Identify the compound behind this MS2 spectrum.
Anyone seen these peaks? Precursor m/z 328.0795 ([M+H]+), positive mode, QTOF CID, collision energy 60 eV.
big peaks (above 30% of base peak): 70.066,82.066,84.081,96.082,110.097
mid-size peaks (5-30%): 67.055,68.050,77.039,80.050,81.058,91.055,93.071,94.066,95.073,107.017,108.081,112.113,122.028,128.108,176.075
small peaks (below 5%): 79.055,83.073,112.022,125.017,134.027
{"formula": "C13H17N3O3S2", "smiles": "CC(C)C(c1nc(-c2cccs2)no1)N1CCCS1(=O)=O"}
